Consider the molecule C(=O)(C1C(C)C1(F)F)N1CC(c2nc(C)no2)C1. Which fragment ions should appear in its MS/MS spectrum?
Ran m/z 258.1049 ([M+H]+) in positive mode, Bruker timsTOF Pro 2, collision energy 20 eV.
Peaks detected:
# M/Z|height
69.046|3
71.030|5
91.036|3
99.025|14
100.056|5
111.056|100
119.031|49
120.063|4
128.051|3
140.082|59
148.058|4
208.109|5
210.105|7
238.100|3
258.105|30
CCS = 157.4
